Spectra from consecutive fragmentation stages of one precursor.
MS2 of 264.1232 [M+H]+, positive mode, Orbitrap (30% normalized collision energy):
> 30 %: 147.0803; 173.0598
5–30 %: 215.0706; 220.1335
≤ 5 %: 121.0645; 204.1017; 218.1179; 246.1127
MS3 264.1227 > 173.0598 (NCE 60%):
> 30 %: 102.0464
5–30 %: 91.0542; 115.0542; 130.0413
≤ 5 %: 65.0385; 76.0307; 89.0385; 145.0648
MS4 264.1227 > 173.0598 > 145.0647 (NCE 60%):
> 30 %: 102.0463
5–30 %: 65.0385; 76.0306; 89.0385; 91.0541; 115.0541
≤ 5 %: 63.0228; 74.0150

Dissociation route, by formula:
C14H18NO4+ -(C3H9NO2)-> C11H9O2+ -(CO)-> C10H9O+
{"formula": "C14H17NO4", "smiles": "COc1ccc(C2C(C(=O)O)CCC(=O)N2C)cc1"}
